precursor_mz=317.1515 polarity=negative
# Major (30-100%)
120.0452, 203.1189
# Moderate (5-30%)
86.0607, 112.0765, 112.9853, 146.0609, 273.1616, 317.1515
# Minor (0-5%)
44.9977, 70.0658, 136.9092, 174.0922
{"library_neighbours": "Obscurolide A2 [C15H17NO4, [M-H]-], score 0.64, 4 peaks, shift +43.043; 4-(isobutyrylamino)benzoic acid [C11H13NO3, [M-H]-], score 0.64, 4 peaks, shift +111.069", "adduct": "[M-H]-", "formula": "C17H22N2O4", "fragments": "203.1189 C12H15N2O-, 120.0452 C7H6NO-, 112.0765 C6H10NO-", "groups": "carboxylic acid; amide; benzene ring", "smiles": "CC(C)C(=O)N1CCCN(C(=O)c2cccc(C(=O)O)c2)CC1", "instrument": "Orbitrap ID-X", "collision_energy": "30% (normalized)"}
